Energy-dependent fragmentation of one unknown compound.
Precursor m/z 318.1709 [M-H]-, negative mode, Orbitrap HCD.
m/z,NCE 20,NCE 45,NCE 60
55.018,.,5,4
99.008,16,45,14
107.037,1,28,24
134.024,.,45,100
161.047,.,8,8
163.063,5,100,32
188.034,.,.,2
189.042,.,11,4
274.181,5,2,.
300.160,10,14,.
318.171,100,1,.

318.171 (C18H24NO4-) dominates at low energy and 134.024 (C7H4NO2-) at high energy.
{"fragments": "300.160 C18H22NO3-; 189.042 C10H7NO3-; 163.063 C9H9NO2-; 134.024 C7H4NO2-; 107.037 C6H5NO-; 99.008 C4H3O3-", "formula": "C18H25NO4", "smiles": "C1CCC(CCOc2ccc(NC(=O)CCC(=O)O)cc2)CC1"}
